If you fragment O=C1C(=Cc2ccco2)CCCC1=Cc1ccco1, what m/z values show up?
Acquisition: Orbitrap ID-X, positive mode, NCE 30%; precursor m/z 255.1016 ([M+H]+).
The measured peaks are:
**STRONG** 81.0334 [C5H5O+]; 226.0992 [C15H14O2+]; 227.1069 [C15H15O2+]; 255.1018 [C16H15O3+]
**MEDIUM** 79.0541 [C6H7+]; 107.0491 [C7H7O+]; 135.0441 [C8H7O2+]; 199.1119 [C14H15O+]
